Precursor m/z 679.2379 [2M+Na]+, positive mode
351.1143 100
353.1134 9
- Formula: C18H20N2O2S
- Instrument: Bruker timsTOF Pro 2
- Collision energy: stepped 20/40/60 eV
- Collision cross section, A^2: 249.3
